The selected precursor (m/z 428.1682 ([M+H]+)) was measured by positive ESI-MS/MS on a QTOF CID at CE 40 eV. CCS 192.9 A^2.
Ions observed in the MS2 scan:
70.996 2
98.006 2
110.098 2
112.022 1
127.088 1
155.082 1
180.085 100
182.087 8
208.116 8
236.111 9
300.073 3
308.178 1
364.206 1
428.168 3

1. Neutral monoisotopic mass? 427.1599
2. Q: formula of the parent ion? C19H30N3O4S2+
3. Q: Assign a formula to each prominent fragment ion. 300.073 C13H18NO3S2+; 180.085 C10H14NS+
4. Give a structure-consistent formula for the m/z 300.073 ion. C13H18NO3S2+
5. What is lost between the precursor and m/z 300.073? C6H12N2O
6. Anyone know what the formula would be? C19H29N3O4S2
7. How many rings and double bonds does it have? 7
8. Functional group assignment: amide; sulfone; piperazine; thiazole
9. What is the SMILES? CC(=O)N1CCN(C(=O)C(C)S(=O)(=O)Cc2csc(C3CCCCC3)n2)CC1
